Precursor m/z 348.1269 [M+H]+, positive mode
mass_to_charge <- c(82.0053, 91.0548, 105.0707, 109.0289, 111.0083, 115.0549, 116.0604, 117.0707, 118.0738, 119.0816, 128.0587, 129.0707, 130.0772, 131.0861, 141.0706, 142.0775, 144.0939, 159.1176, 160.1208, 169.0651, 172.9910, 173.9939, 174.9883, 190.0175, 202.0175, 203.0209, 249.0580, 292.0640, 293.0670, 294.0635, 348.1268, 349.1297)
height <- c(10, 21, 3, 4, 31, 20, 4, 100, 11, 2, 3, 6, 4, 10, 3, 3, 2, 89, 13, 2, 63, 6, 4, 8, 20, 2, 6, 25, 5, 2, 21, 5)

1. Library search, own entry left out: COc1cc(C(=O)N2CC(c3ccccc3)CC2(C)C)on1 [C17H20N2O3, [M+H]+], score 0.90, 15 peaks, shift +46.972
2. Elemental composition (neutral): C18H21NO4S
3. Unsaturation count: 9
4. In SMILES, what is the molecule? CC1(C)CC1(CNC(=O)c1ccc(S(C)(=O)=O)o1)c1ccccc1
5. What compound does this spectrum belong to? N-[(2,2-dimethyl-1-phenylcyclopropyl)methyl]-5-methanesulfonylfuran-2-carboxamide
6. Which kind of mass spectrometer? Bruker timsTOF Pro 2
7. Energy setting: 20/40/60 eV combined
8. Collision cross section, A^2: 188.5
